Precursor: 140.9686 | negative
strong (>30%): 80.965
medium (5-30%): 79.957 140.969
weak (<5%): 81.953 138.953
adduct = [M-H]-
formula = C2H6O3S2
diagnostic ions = 79.957 = SO3 radical anion
class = Organic sulfonic acids and derivatives / Organosulfonic acids and derivatives
name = 2-Mercaptoethanesulfonic acid
smiles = O=S(=O)(O)CCS
instrument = Orbitrap ID-X
collision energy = merged NCE 20/30/60
